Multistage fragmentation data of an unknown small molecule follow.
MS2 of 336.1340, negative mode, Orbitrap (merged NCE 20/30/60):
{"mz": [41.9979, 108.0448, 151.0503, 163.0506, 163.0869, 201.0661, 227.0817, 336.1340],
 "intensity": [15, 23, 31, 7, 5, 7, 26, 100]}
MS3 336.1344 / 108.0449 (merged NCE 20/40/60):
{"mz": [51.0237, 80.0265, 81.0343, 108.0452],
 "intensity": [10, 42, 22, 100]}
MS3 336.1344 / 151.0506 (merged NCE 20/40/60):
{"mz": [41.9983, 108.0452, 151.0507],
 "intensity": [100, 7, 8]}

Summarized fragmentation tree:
C19H18N3O3-, minus C13H12N2O2 gives C6H6NO-
C19H18N3O3-, minus C12H11NO gives C7H7N2O2-
- Which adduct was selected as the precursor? [M-H]-
- Formula: C19H19N3O3
- Please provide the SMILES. Cc1ccc(-c2nc(CCNC(=O)c3ccc(=O)n(C)c3)co2)cc1
